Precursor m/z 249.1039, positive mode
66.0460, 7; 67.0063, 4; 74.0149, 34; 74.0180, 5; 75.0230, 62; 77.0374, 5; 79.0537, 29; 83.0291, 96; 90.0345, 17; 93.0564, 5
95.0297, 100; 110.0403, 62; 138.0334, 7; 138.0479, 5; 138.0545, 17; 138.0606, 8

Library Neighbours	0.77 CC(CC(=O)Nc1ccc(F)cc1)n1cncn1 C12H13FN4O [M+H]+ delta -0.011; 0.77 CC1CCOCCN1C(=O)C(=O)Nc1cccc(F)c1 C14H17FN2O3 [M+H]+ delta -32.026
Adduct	[M+H]+
Neutral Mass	248.0961
Formula	C13H13FN2O2
Fragments	110.0403 C6H5FN+, 95.0297 C6H4F+, 75.0230 C6H3+
Smiles	N(C(=O)c1cc(C(C)C)on1)c1cccc(F)c1
Instrument	Bruker timsTOF Pro 2
Collision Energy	60 eV
Ccs	157.3
